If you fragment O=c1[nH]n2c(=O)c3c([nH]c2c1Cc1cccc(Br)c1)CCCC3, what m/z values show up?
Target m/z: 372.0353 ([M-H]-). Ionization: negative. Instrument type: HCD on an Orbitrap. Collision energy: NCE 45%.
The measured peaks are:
78.918 100 <Br->, 372.033 59 <C17H15BrN3O2->, 203.068 53 <C10H9N3O2->, 149.071 42, 174.066 40 <C9H8N3O->, 193.959 36, 41.998 30 <CNO->, 329.027 7, 317.027 4, 249.101 4, 202.061 3 <C10H8N3O2->, 148.027 3 <C7H4N2O2->, 216.076 2 <C11H10N3O2->, 168.964 2 <C7H6Br->
